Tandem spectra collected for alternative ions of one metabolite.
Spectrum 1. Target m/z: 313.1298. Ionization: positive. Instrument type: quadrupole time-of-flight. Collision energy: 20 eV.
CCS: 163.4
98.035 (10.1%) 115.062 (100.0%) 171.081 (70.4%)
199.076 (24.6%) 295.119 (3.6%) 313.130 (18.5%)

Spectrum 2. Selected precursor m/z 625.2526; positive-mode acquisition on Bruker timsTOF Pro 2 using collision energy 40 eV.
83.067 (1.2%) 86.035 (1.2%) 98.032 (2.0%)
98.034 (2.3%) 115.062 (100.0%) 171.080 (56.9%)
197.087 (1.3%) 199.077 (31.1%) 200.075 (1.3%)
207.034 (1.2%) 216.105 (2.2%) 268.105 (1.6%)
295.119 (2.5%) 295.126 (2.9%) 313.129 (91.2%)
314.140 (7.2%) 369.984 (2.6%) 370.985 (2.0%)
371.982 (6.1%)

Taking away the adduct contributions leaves 312.1225 from 313.1298 as [M+H]+; 312.1227 from 625.2526 as [2M+H]+.
1. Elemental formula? C16H16N4O3
2. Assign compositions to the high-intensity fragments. from the [M+H]+ precursor, 295.119 C16H15N4O2+; 199.076 C13H11O2+; 171.081 C12H11O+; 115.062 C3H7N4O+; 98.035 C3H4N3O+
3. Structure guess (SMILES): COc1ccc2cccc(CC(=O)NCc3n[nH]c(=O)[nH]3)c2c1
4. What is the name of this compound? 2-(7-methoxynaphthalen-1-yl)-N-[(5-oxo-4,5-dihydro-1H-1,2,4-triazol-3-yl)methyl]acetamide
